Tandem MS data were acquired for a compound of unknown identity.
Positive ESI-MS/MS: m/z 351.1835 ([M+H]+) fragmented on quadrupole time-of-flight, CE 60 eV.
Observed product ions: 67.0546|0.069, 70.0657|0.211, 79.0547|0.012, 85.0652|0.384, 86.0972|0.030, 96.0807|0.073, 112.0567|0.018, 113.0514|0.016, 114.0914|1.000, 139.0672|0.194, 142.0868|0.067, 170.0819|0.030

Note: [M+H]+ assumed; M = 351.1835 - 1.0073 = 350.1762 Da.
10 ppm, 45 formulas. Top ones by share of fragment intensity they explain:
C14H24F2N4O4 -1.0 ppm, 100%
C17H23FN4O3 +2.3 ppm, 100%
C10H20F2N10O2 +6.7 ppm, 100%
Fragment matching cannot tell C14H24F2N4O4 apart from C17H23FN4O3; the correct formula is C17H23FN4O3 (+2.3 ppm, RDBE 8).
Peak-by-peak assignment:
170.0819 C8H12NO3+, loss of C9H12FN3
142.0868 C7H12NO2+, loss of C10H12FN3O
139.0672 C7H8FN2+, loss of C10H16N2O3
114.0914 C6H12NO+, loss of C11H12FN3O2
96.0807 C6H10N+, loss of C11H14FN3O3
86.0972 C5H12N+, loss of C12H12FN3O3
85.0652 C5H9O+, loss of C12H15FN4O2
70.0657 C4H8N+, loss of C13H16FN3O3
67.0546 C5H7+, loss of C12H17FN4O3
Parts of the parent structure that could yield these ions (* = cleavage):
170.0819 *C(=O)CN1CCCCC(O)C1=O
142.0868 *CN1CCCCC(O)C1=O
85.0652 *CCCCC(*)O
Thus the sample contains 1-{2-[4-(3-fluoropyridin-2-yl)piperazin-1-yl]-2-oxoethyl}-3-hydroxyazepan-2-one (C17H23FN4O3), drawn as O=C(CN1CCCCC(O)C1=O)N1CCN(c2ncccc2F)CC1.
